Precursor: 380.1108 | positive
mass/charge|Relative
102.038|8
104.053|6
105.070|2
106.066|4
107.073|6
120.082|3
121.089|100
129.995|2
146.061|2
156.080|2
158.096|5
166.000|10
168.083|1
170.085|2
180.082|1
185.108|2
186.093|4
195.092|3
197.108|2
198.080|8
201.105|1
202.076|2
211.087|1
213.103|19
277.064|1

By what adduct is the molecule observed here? [M+H]+. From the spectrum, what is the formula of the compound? C17H21N3O3S2. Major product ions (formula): 213.103 C13H13N2O+, 198.080 C12H10N2O+, 166.000 C4H8NO2S2+, 121.089 C8H11N+, 102.038 C4H8NS+. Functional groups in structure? amide, sulfonamide, thioether, benzene ring. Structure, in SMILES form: Cc1cccc(NC(=O)c2cc(S(=O)(=O)N3CCSCC3)c[nH]2)c1C. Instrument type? Bruker timsTOF Pro 2. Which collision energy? 40 eV. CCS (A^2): 198.9.
